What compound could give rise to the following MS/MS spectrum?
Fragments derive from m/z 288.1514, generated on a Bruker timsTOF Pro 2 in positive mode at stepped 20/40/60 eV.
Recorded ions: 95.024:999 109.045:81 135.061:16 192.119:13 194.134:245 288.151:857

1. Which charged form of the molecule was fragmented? [M+H]+
2. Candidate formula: C16H18FN3O
3. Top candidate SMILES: O=C(c1cc[nH]n1)N1CCC(Cc2ccc(F)cc2)CC1
